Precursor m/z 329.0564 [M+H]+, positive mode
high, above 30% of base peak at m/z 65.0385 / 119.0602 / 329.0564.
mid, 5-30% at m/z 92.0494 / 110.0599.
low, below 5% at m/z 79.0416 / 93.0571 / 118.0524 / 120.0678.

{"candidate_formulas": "C12H8N8O2S (+0.1 ppm), C14H11F3N2O2S (-0.6 ppm), C9H15ClFN4O4P (-3.7 ppm); 52 CHNOPSFCl formulas within 5 ppm", "formula": "C14H11F3N2O2S", "fragments": "120.0678 C7H8N2+, 119.0602 C7H7N2+, 92.0494 C6H6N+", "smiles": "c12ncccc1CN(S(=O)(=O)c1ccc(C(F)(F)F)cc1)C2", "instrument": "Orbitrap ID-X, MSn scans merged into one pseudo-MS2", "collision_energy": "stepped or merged NCE 20/40/45/60"}
